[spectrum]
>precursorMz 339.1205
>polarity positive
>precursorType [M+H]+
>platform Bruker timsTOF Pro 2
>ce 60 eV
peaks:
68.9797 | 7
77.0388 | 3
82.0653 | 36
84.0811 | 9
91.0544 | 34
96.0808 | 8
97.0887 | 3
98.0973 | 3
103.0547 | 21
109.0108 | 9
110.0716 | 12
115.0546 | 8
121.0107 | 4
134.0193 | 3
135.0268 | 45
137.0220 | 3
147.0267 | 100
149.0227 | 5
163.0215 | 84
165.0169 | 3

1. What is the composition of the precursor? C16H23N2O2S2+
2. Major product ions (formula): 147.0267 C9H7S+; 135.0268 C8H7S+; 82.0653 C5H8N+
3. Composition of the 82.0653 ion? C5H8N+
4. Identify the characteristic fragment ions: 84.0811 = tetrahydropyridinium (piperidine type), 77.0388 = phenyl
5. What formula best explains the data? C16H22N2O2S2
6. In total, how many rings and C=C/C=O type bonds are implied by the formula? 7
7. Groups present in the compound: secondary amine; sulfonamide; benzene ring; piperidine; thiophene
8. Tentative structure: CNCC1CCCN(S(=O)(=O)c2c(C)sc3ccccc23)C1
